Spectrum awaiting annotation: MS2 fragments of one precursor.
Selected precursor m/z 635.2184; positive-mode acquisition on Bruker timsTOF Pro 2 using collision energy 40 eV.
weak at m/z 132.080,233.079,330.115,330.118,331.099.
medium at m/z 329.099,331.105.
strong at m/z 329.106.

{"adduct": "[2M+Na]+", "neutral_mass": "306.1150", "precursor_ion": "C28H36N8NaO4S2+", "formula": "C14H18N4O2S", "rdbe": "8", "groups": "amide; morpholine; thiophene", "smiles": "Cc1n[nH]c(C2CN(C(=O)Cc3ccc(C)s3)CCO2)n1"}
